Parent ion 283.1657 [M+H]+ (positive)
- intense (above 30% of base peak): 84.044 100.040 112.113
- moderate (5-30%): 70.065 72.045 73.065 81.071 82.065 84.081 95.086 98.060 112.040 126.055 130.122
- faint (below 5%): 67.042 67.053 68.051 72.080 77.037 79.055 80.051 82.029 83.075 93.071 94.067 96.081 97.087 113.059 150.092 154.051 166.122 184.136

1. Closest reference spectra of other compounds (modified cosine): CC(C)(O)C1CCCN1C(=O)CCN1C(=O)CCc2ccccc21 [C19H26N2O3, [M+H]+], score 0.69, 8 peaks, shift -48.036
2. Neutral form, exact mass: 282.1580
3. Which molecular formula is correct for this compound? C14H22N2O4
4. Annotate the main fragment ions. 112.113 C7H14N+, 100.040 C4H6NO2+, 84.044 C4H6NO+
5. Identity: 1-[3-oxo-3-(2,2,6-trimethylmorpholin-4-yl)propyl]pyrrolidine-2,5-dione
6. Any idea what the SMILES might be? CC1CN(C(=O)CCN2C(=O)CCC2=O)CC(C)(C)O1
7. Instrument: Bruker timsTOF Pro 2
8. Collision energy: 60 eV
9. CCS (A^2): 166.6
